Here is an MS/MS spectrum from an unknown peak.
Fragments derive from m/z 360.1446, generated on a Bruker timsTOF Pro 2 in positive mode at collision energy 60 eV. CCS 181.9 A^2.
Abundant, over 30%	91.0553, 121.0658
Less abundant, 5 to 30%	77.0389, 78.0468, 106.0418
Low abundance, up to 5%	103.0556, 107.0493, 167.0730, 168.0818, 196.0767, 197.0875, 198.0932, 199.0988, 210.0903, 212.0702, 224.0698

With [M+H]+ as the ion type, we get M = 360.1446 - 1.0073 = 359.1373.
Accurate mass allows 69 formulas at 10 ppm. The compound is C19H21NO6 (+1.2 ppm, 10 rings plus double bonds).
Observed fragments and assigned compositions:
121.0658 C8H9O+, loss of C11H13NO5
106.0418 C7H6O+, loss of C12H16NO5
91.0553 C7H7+, loss of C12H15NO6; benzyl/tropylium
78.0468 C6H6+, loss of C13H16NO6
77.0389 C6H5+, loss of C13H17NO6; phenyl
What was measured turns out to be COc1cccc(COC(C)C(=O)Nc2ccc(OC)cc2C(=O)O)c1, i.e. C19H21NO6.
